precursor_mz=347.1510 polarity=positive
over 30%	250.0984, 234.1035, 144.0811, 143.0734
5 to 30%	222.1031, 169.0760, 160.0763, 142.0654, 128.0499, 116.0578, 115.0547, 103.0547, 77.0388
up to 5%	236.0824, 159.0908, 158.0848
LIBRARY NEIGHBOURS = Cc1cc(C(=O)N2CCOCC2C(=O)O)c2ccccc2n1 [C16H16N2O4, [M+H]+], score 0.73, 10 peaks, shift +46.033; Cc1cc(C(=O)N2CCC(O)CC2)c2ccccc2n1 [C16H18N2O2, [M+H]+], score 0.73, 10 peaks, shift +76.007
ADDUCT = [M+H]+
CANDIDATE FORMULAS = C17H27FO2S2 (+0.2 ppm), C20H18N4O2 (+2.2 ppm), C17H28ClO3P (-7.9 ppm); 73 CHNOPSFCl formulas within 10 ppm
FORMULA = C20H18N4O2
FRAGMENTS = 250.0984 C15H12N3O+; 234.1035 C15H12N3+; 222.1031 C14H12N3+; 169.0760 C11H9N2+; 144.0811 C10H10N+; 143.0734 C10H9N+; 142.0654 C10H8N+; 128.0499 C9H6N+
SMILES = Cc1cc(C(=O)Nc2ncccc2OCCCC#N)c2ccccc2n1
INSTRUMENT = Bruker timsTOF Pro 2
COLLISION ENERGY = 60 eV
CCS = 179.7
